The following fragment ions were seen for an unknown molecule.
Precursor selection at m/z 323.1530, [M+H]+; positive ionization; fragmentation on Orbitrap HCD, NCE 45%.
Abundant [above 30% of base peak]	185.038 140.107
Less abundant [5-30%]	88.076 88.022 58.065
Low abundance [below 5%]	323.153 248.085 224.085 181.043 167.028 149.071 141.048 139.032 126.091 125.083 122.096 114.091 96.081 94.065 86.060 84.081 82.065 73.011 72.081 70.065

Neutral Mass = 322.1463
Precursor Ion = C15H23N4O2S+
Formula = C15H22N4O2S
Rdbe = 7
Groups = amide, tertiary amine, aniline nitrogen, piperidine, morpholine, thiazole
Smiles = C1(Nc2nc(C(=O)N3CCC4OCCN(C)C4C3)cs2)CC1
